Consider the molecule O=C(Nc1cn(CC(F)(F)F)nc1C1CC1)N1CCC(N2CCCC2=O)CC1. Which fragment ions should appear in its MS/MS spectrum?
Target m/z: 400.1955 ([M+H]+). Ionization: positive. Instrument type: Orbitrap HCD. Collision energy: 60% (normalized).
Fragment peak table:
# above 30% of base peak
86.0600 [C4H8NO+] / 124.0757 [C7H10NO+]
# 5-30%
67.0542 [C5H7+] / 84.0808 [C5H10N+] / 96.0808 [C6H10N+] / 152.1071 [C9H14NO+] / 167.0817 [C8H11N2O2+] / 195.1130 [C10H15N2O2+]
